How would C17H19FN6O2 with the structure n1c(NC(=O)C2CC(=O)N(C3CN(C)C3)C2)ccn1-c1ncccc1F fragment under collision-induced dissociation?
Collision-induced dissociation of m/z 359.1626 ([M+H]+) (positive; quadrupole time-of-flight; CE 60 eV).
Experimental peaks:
S >30%: 215.0734 [C11H8FN4+], 179.0729 [C8H8FN4+]
M 5-30%: 191.0731 [C9H8FN4+], 96.0249 [C5H3FN+], 149.0513, 205.0522 [C9H6FN4O+], 227.0729 [C12H8FN4+], 162.0464 [C8H5FN3+], 135.0474, 137.0507, 70.0654 [C4H8N+], 134.0399, 131.0605, 189.0577 [C9H6FN4+], 110.0607, 181.0986 [C9H13N2O2+], 233.0848 [C11H10FN4O+], 245.0833 [C12H10FN4O+], 169.0762, 135.0356
CCS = 187.6
